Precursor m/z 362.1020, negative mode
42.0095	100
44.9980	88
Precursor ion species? [M+HCOO]-. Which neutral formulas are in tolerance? C15H16ClN5O (-1.7 ppm), C12H16FN3O6 (+4.7 ppm), C11H17FN5O3P (-4.8 ppm); 29 CHNOPSFCl formulas within 5 ppm. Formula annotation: C15H16ClN5O. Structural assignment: CCCn1nnnc1NCc1ccc(-c2ccccc2Cl)o1. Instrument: Orbitrap ID-X. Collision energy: NCE 60.
